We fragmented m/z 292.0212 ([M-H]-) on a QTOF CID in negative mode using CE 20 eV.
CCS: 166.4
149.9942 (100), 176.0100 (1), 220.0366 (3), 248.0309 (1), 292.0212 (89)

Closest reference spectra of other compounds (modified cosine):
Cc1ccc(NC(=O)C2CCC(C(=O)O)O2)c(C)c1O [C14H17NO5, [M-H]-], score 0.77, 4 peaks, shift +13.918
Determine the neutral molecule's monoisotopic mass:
293.0282
Possible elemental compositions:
C9H9F2N3O4S (+1.0 ppm), C8H7F3N5O2P (-1.6 ppm), C11H11Cl2F2N3 (-4.5 ppm), C6H7F4N3O6 (+4.7 ppm); 62 CHNOPSFCl formulas within 10 ppm
What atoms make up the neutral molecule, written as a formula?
C9H9F2N3O4S
Peak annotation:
149.9942 C3H2F2N3S-
Fragment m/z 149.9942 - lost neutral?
C6H6O4
Can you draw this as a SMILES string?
O=C(O)C1CCC(C(=O)Nc2nnc(C(F)F)s2)O1
